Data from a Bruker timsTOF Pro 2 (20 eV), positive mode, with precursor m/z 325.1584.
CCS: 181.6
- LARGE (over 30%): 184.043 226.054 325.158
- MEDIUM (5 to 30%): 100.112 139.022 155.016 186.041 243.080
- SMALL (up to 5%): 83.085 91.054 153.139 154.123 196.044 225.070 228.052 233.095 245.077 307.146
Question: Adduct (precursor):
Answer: [M+H]+
Question: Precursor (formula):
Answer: C16H25N2O3S+
Question: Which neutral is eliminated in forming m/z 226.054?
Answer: C6H13N
Question: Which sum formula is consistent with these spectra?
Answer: C16H24N2O3S
Question: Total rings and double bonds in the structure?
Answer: 6
Question: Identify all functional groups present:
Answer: amide, sulfonamide, benzene ring
Question: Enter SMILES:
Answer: Cc1ccc(S(=O)(=O)NCCC(=O)NC2CCCCC2)cc1
